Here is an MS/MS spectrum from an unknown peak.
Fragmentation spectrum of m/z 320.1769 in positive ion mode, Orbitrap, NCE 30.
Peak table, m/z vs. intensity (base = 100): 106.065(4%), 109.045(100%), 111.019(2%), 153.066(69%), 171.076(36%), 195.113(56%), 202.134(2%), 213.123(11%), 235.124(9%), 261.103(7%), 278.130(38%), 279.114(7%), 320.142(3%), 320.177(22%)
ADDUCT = [M+H]+
FRAGMENTS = 278.130 C14H17FN3O2+, 261.103 C14H14FN2O2+, 195.113 C10H15N2O2+, 153.066 C7H9N2O2+, 109.045 C7H6F+, 106.065 C7H8N+
NEUTRAL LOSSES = C3H6 (propene) to 278.130
FORMULA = C17H22FN3O2
SMILES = CCCOc1nn(CCC)cc1C(=O)NCc1ccc(F)cc1
